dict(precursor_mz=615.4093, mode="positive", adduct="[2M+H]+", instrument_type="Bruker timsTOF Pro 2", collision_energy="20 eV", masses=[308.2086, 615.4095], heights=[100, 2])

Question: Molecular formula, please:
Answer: C15H25N5O2
